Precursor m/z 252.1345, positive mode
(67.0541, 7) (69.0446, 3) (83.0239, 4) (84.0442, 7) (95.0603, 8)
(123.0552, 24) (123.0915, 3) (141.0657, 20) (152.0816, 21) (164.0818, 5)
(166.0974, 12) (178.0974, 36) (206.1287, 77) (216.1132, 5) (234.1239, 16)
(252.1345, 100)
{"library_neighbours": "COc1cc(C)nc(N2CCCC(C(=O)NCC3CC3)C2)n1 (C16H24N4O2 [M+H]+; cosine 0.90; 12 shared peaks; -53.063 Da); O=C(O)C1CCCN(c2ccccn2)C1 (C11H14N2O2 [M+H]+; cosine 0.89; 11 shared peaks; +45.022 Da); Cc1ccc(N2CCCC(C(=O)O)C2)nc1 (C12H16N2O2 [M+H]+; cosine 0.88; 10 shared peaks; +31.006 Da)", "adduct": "[M+H]+", "candidate_formulas": "C12H17N3O3 (+0.9 ppm), C10H19F2N3S (+1.8 ppm), C9H18FN3O4 (-3.6 ppm), C7H18ClN7O (+4.3 ppm)", "formula": "C12H17N3O3", "groups": "carboxylic acid, methoxy, piperidine, pyrimidine", "smiles": "COc1cc(C)nc(N2CCCC(C(=O)O)C2)n1", "name": "1-(4-methoxy-6-methylpyrimidin-2-yl)piperidine-3-carboxylic acid", "instrument": "Orbitrap ID-X", "collision_energy": "merged NCE 20/45/60"}
